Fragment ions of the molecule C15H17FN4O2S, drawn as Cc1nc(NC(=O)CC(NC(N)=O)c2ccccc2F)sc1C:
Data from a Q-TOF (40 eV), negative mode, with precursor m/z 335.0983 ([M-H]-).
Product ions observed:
big peaks [above 30% of base peak]: 127.034 [C5H7N2S-] / 143.061 [C9H7N2-] / 229.081
mid-size peaks [5-30%]: 95.030 [C6H4F-] / 126.025 [C5H6N2S-] / 144.049 / 144.058 / 151.033 / 161.071 [C9H9N2O-] / 169.039 [C10H5N2O-] / 186.066 / 189.046 / 195.094 / 206.071 / 227.066 / 230.075 / 255.059 / 255.065 / 275.069
